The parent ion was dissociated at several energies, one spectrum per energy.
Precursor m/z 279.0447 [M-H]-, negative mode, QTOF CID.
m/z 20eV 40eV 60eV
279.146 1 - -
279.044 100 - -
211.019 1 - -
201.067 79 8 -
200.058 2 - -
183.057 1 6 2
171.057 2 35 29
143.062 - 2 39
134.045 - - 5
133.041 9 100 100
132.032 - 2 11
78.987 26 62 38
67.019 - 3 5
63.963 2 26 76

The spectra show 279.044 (C12H11N2O4S-) as the strongest signal at low energy, with 133.041 (C7H5N2O-) taking its place at high energy.
FRAGMENTS: 201.067 C11H9N2O2-, 171.057 C10H7N2O-, 133.041 C7H5N2O-, 132.032 C7H4N2O-, 78.987 CH3O2S-, 63.963 O2S-
FORMULA: C12H12N2O4S
SMILES: CS(=O)(=O)Nc1ccccc1NC(=O)c1ccco1
